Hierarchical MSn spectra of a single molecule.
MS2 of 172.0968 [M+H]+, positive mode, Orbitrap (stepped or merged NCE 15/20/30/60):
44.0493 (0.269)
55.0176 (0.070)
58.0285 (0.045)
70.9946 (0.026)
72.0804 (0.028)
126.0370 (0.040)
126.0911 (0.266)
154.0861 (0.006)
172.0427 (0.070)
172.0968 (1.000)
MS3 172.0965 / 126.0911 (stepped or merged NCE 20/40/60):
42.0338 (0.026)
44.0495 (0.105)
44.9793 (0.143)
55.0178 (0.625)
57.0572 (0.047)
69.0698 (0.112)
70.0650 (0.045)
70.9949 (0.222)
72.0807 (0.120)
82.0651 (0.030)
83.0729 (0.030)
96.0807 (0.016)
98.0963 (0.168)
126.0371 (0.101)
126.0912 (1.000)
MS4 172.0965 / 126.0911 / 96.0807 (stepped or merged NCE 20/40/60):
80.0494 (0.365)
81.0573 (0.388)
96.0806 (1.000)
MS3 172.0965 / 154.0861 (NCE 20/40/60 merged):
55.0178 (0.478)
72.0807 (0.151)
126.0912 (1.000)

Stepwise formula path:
C8H14NO3+, minus CH2O2 gives C7H12NO+, minus CH2O gives C6H10N+
C8H14NO3+, minus H2O gives C8H12NO2+
Q: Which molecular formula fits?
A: C8H13NO3
Q: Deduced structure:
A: CN1CC(C)(C(=O)O)CCC1=O
